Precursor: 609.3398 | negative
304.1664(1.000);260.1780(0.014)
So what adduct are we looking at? [2M-H]-. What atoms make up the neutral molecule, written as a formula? C16H23N3O3. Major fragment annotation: 304.1664 C16H22N3O3-. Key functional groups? carboxylic acid; amide; piperidine; imidazole. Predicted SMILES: Cn1cncc1C1CC1C(=O)N1CCCC(CCC(=O)O)C1. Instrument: Bruker timsTOF Pro 2. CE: 40 eV. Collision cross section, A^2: 237.1.
